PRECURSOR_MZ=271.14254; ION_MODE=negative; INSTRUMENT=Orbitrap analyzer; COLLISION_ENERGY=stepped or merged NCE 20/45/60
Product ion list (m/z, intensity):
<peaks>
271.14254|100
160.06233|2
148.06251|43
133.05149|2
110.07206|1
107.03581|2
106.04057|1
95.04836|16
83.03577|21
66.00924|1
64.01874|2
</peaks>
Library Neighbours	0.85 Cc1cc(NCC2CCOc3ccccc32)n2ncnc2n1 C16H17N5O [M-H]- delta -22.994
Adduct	[M-H]-
Neutral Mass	272.1498
Formula	C12H16N8
Precursor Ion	C12H15N8-
Smiles	Cc1cc(NCCc2nnc(C)n2C)n2ncnc2n1
